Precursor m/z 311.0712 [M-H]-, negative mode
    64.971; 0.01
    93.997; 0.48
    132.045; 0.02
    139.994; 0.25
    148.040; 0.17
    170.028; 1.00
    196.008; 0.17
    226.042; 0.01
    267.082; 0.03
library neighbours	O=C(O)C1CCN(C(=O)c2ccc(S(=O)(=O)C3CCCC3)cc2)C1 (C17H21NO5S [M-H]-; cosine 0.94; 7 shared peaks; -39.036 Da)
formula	C13H16N2O5S
precursor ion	C13H15N2O5S-
smiles	S(=O)(=O)(NC)c1ccc(C(=O)N2CCC(C(=O)O)C2)cc1
instrument	Bruker timsTOF Pro 2
collision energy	40 eV
ccs	175.1
